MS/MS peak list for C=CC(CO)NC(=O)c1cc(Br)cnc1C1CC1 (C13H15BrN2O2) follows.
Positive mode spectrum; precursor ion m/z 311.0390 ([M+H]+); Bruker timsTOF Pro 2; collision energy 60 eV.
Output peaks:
195.9760	10
194.9680	11
145.0529	20
144.0446	6
117.0578	100
116.0503	14
90.0467	27
89.0388	25
Ion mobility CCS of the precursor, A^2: 164.7
